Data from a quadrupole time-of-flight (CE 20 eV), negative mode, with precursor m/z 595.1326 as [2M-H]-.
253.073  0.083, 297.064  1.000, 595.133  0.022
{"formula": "C14H10N4O4", "precursor_ion": "C28H19N8O8-", "smiles": "O=C(Nc1ccc(-c2noc(=O)[nH]2)cc1)c1ccc(O)nc1"}
